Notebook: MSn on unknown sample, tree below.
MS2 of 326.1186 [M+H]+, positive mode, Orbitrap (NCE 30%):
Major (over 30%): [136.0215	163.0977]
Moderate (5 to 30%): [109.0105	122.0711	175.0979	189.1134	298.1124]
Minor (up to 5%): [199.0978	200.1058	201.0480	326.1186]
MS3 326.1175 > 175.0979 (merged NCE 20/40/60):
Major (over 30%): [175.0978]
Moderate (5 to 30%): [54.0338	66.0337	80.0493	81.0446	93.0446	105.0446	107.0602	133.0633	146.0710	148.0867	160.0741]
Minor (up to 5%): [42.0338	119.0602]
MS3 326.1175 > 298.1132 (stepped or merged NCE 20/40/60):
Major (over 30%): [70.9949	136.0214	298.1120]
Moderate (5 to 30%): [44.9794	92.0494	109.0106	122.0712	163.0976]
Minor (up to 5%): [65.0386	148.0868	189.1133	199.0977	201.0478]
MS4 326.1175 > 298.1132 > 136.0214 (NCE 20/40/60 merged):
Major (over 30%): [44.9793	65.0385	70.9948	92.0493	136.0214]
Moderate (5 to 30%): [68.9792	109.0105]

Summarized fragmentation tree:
C15H16N7S+ -(C6H5N3S)-> C9H11N4+
C15H16N7S+ -(N2)-> C15H16N5S+
Write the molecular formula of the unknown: C15H15N7S. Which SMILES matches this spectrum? Cc1cc(NCc2cn(-c3cccs3)nn2)n2nc(C)cc2n1.
